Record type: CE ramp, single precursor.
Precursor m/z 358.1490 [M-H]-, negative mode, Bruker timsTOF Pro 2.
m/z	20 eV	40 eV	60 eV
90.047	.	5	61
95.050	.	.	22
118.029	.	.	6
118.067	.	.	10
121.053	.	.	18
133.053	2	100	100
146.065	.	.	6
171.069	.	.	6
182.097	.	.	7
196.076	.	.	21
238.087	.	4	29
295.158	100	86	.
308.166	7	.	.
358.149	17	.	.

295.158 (C19H21NO2-) rules the low-energy spectrum, and 133.053 (C8H7NO-) rules the high-energy one.
formula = C20H25NO3S
smiles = c1cc(CS(C)=O)cc(C(=O)NC2CC(C)(C)Cc3oc(C)cc32)c1
